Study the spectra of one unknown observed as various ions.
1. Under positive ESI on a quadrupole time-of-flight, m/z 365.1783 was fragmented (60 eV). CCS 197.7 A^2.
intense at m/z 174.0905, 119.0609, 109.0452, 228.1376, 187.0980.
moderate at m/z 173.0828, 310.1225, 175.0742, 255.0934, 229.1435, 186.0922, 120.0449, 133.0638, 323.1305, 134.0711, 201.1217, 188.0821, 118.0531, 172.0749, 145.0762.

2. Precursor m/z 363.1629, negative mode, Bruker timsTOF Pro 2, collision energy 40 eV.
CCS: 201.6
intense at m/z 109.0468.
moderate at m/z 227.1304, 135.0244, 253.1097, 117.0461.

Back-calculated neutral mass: 364.1710 from 365.1783 as [M+H]+, 364.1702 from 363.1629 as [M-H]-.
1. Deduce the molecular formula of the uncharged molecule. C21H21FN4O
2. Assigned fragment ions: from the [M+H]+ precursor, 310.1225 C17H15FN4O+; 229.1435 C13H17N4+; 187.0980 C10H11N4+; 119.0609 C7H7N2+; 109.0452 C7H6F+
3. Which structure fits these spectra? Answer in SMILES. O=C(Cc1ccc(F)cc1)Nc1ccc(-c2nnc3n2CCCCC3)cc1
